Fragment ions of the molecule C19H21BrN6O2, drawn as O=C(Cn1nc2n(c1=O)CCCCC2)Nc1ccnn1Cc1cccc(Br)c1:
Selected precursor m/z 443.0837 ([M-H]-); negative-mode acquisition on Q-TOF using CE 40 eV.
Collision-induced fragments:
443.082	1.00
305.004	0.43
78.919	0.31
152.082	0.29
249.999	0.24
108.021	0.19
331.992	0.15
170.072	0.14
192.077	0.11
234.099	0.05
277.996	0.04
331.983	0.04
275.980	0.03
